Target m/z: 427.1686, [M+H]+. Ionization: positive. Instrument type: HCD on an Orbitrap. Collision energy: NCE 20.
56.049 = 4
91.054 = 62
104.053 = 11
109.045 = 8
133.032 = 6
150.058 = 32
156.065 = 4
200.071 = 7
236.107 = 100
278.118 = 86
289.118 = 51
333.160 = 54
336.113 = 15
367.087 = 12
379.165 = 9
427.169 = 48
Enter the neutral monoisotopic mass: 426.1613. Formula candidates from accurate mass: C23H26N2O4S (0.0 ppm), C18H29F3N2O2S2 (-2.2 ppm), C25H27ClO4 (+3.6 ppm); 98 CHNOPSFCl formulas within 5 ppm. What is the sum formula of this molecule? C23H26N2O4S. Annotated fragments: 336.113 C16H20N2O4S+; 333.160 C21H21N2O2+; 289.118 C15H17N2O4+; 278.118 C18H16NO2+; 236.107 C16H14NO+; 150.058 C5H12NO2S+; 104.053 C4H10NS+; 91.054 C7H7+. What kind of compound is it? Carboxylic acids and derivatives / Amino acids, peptides, and analogues. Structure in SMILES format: CSCCC(NC(=O)CCn1ccc2ccc(OCc3ccccc3)cc21)C(=O)O.
